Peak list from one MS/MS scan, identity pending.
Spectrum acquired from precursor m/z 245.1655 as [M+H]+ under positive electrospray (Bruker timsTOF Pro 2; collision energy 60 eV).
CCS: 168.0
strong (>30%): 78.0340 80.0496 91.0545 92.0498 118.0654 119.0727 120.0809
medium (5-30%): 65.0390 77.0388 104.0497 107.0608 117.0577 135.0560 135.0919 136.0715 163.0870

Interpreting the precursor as [M+H]+ gives M = 245.1655 - 1.0073, i.e. 244.1582 Da.
Of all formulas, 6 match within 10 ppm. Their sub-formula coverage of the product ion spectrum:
C12H21FN2O2 -2.0 ppm, 12%
C15H20N2O +2.7 ppm, 97%
C8H17FN8 +9.0 ppm, 74%
C8H17FN8 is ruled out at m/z 135.0560, a fragment that C15H20N2O explains as C7H7N2O+.
Top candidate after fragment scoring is C15H20N2O at +2.7 ppm with RDBE 7.
Main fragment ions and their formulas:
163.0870 C9H11N2O+, loss of C6H10
120.0809 C8H10N+, loss of C7H11NO
119.0727 C8H9N+, loss of C7H12NO
118.0654 C8H8N+, loss of C7H13NO
92.0498 C6H6N+, loss of C9H15NO
80.0496 C5H6N+, loss of C10H15NO
78.0340 C5H4N+, loss of C10H17NO
Interpreted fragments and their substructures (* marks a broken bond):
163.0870 *NC(=O)c1ccnc(C2CC2)c1
120.0809 *c1ccnc(C2CC2)c1
119.0727 *c1ccnc(C2CC2)c1
118.0654 *c1ccnc(C2CC2)c1
Our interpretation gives N-cyclohexyl-2-cyclopropylpyridine-4-carboxamide (C15H20N2O): O=C(NC1CCCCC1)c1ccnc(C2CC2)c1
